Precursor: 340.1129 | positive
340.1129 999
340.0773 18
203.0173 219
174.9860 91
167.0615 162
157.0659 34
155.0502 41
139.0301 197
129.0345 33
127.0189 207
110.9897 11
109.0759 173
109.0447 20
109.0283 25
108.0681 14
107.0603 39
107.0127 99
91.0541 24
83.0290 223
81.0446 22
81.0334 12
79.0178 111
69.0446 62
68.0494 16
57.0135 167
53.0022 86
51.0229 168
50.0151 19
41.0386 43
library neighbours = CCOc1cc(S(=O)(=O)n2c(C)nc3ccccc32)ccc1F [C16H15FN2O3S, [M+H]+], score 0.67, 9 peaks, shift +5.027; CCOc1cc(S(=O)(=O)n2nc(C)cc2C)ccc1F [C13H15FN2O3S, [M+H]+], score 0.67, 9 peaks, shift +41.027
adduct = [M+H]+
neutral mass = 339.1053
candidate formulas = C13H12F3N7O (+0.2 ppm), C15H18FN3O3S (+1.0 ppm), C15H16ClF2N5 (-1.8 ppm), C14H20ClF2NO4 (+2.2 ppm); 38 CHNOPSFCl formulas within 5 ppm
formula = C15H18FN3O3S
fragments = 203.0173 C8H8FO3S+; 174.9860 C6H4FO3S+; 109.0759 C6H9N2+; 83.0290 C5H4F+; 51.0229 C4H3+
smiles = CCOc1ccc(S(=O)(=O)N2CC(Cn3ccnc3)C2)cc1F
instrument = Orbitrap ID-X, MSn scans merged into one pseudo-MS2
collision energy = stepped or merged NCE 20/40/45/60
